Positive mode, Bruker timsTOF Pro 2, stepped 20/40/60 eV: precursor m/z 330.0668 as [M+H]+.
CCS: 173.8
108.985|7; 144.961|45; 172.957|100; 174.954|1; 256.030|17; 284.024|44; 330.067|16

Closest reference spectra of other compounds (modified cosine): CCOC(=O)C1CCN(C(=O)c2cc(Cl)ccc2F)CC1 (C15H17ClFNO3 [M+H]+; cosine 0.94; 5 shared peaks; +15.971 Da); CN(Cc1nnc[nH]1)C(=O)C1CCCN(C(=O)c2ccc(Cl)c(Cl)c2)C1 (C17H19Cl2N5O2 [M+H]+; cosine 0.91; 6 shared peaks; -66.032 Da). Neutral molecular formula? C15H17Cl2NO3. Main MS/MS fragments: 284.024 C13H12Cl2NO2+; 256.030 C12H12Cl2NO+; 172.957 C7H3Cl2O+; 144.961 C6H3Cl2+; 108.985 C6H2Cl+. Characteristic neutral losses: C2H6O (ethanol) to 284.024. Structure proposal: C(=O)(c1cc(Cl)cc(Cl)c1)N1CCCC(C(=O)OCC)C1.
